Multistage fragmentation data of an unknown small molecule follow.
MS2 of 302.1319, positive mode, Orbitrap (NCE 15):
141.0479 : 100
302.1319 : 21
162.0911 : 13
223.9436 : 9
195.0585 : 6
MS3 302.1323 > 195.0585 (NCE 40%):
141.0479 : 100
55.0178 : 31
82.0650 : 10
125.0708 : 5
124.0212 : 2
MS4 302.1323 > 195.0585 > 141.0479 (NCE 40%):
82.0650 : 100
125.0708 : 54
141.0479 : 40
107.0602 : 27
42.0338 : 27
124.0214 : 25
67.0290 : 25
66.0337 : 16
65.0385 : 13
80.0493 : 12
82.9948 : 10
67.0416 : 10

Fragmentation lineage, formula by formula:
C16H20N3OS+ -(C7H9N)-> C9H11N2OS+ -(C3H2O)-> C6H9N2S+
{"adduct": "[M+H]+", "formula": "C16H19N3OS", "smiles": "Cc1cccc(NC(=O)CCSc2nc(C)cc(C)n2)c1", "name": "3-[(4,6-dimethyl-2-pyrimidinyl)sulfanyl]-N-(3-methylphenyl)propanamide"}
